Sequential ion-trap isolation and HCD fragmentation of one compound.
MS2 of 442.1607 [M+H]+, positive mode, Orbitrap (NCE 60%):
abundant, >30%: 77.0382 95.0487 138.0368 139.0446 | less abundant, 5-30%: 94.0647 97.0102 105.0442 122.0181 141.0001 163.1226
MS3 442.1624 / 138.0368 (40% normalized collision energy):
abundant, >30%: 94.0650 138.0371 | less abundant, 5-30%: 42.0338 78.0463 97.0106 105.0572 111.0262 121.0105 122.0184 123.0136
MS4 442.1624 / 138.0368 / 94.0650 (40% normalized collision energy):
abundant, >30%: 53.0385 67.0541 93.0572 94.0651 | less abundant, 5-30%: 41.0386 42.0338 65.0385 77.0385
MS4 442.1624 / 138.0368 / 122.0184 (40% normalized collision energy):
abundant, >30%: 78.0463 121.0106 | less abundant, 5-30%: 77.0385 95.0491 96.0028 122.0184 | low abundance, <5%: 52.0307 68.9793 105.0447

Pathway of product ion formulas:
C23H28N3O2S2+, minus C16H20N2O2S gives C7H8NS+, minus CS gives C6H8N+
C23H28N3O2S2+, minus C16H20N2O2S gives C7H8NS+, minus H2N gives C7H6S+
{"formula": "C23H27N3O2S2", "smiles": "c1ccccc1N1CCN(C(c2cccs2)C(C)NS(=O)(=O)c2ccccc2)CC1"}
